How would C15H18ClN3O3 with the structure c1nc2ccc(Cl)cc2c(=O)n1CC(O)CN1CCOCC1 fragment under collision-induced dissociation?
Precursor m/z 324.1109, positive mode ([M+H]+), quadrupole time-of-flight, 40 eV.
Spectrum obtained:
126.092 34 C7H12NO+
144.102 12 C7H14NO2+
163.006 49 C8H4ClN2+
181.017 56 C8H6ClN2O+
193.017 70 C9H6ClN2O+
219.033 15 C11H8ClN2O+
237.043 100 C11H10ClN2O2+
CCS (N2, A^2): 171.2
